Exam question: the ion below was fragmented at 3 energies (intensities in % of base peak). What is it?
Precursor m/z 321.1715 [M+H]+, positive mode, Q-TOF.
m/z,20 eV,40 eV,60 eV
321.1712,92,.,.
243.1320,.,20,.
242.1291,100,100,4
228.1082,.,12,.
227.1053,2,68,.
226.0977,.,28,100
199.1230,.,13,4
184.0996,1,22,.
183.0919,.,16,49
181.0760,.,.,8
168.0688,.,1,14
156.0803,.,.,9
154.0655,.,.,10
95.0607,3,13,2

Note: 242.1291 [C14H16N3O+] is the top peak at low CE, replaced by 226.0977 [C13H12N3O+] once the energy is high.
Fragments	242.1291 C14H16N3O+; 227.1053 C13H13N3O+; 226.0977 C13H12N3O+; 199.1230 C13H15N2+; 184.0996 C12H12N2+; 183.0919 C12H11N2+; 168.0688 C11H8N2+; 95.0607 C5H7N2+
Formula	C19H20N4O
Smiles	C(=O)(NCc1ccc[nH]1)c1cncc(-c2ccc(N(C)C)cc2)c1
